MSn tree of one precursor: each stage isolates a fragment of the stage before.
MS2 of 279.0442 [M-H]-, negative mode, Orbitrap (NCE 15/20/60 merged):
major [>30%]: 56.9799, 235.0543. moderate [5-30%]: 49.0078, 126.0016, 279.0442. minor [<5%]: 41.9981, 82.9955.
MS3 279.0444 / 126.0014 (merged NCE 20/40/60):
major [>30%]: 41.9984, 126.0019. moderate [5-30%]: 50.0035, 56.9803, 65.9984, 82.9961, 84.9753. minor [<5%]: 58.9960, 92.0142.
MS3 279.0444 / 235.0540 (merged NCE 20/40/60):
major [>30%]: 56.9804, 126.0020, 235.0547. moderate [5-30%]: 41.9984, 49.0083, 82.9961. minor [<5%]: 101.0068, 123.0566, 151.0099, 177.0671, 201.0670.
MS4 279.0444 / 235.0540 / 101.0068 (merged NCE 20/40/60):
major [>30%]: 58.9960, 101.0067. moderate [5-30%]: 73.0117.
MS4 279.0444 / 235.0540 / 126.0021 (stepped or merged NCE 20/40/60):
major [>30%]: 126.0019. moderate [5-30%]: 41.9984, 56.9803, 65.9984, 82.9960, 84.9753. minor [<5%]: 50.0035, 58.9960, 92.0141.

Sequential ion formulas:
C12H11N2O4S-, minus C7H7NO3 gives C5H4NOS-
C12H11N2O4S-, minus CO2 gives C11H11N2O2S-, minus C7H6N2O gives C4H5OS-
C12H11N2O4S-, minus CO2 gives C11H11N2O2S-, minus C6H7NO gives C5H4NOS-
Deduce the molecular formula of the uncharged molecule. C12H12N2O4S. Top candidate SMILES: Cc1noc(C)c1CNC(=O)c1ccc(C(=O)O)s1.
